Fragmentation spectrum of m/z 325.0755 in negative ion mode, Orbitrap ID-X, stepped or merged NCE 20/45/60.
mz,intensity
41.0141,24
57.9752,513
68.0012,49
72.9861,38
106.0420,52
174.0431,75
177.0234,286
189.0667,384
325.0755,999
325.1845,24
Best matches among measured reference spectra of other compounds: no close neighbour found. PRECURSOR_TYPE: [M-H]-. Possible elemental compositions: C12H20Cl2F4O (+0.1 ppm), C15H18O6S (+1.1 ppm), C16H14N4O2S (-3.0 ppm); 40 CHNOPSFCl formulas within 5 ppm. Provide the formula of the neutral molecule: C16H14N4O2S. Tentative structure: COc1ccc(CC(=O)Nc2nnc(-c3cccnc3)s2)cc1. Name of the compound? EiM08-38386.
